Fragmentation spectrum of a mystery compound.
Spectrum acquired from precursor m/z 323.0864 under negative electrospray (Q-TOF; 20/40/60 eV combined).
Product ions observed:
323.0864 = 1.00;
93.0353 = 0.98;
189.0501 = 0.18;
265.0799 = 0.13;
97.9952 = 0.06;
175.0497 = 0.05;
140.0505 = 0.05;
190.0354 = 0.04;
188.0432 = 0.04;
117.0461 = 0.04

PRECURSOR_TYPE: [M-H]-
Annotated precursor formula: C18H15N2O2S-
What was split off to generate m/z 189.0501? C8H6O2
Chemical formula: C18H16N2O2S
How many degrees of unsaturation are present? 12
Substructure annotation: amide; benzene ring; thiazole
Write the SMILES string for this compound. O=C(COc1ccccc1)Nc1ncc(Cc2ccccc2)s1
